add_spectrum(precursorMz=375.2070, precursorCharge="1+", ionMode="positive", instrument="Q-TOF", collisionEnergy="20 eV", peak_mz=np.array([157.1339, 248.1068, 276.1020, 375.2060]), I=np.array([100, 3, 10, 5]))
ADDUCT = [M+H]+
NEUTRAL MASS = 374.1988
FORMULA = C16H30N4O4S
FRAGMENTS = 276.1020 C10H18N3O4S+; 248.1068 C9H18N3O3S+; 157.1339 C8H17N2O+
SMILES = CS(=O)(=O)N1CCC(CNC(=O)NCC(=O)NC2CCCCC2)CC1
